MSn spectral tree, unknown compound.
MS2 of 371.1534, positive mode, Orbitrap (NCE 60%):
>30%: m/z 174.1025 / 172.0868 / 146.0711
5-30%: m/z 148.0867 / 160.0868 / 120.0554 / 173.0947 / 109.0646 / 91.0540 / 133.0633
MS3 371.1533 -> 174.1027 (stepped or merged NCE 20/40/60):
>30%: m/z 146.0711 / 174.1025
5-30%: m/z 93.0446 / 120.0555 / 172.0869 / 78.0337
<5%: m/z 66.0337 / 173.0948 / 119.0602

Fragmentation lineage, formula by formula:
C19H23N4O2S+ -(C9H11NO2S)-> C10H12N3+
By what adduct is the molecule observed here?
[M+H]+
Identify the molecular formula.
C19H22N4O2S
Can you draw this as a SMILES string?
CCn1c(C2CCN(S(=O)(=O)c3cccc(C)c3)C2)nc2cccnc21
Known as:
3-{3-ETHYL-3H-IMIDAZO[4,5-B]PYRIDIN-2-YL}-1-(3-METHYLBENZENESULFONYL)PYRROLIDINE
